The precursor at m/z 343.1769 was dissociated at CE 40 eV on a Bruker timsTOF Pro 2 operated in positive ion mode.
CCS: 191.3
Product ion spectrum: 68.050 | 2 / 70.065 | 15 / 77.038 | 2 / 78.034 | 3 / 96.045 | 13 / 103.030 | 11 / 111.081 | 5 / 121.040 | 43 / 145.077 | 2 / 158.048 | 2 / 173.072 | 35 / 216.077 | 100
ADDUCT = [M+H]+
FORMULA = C18H22N4O3
FRAGMENTS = 216.077 C11H10N3O2+, 173.072 C10H9N2O+, 121.040 C6H5N2O+, 96.045 C5H6NO+, 70.065 C4H8N+
DIAGNOSTIC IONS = 70.065 = pyrrolinium (proline/pyrrolidine immonium)
SMILES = N#Cc1ccc(OC2CCN(C(=O)NC3CC34CCOCC4)C2)nc1
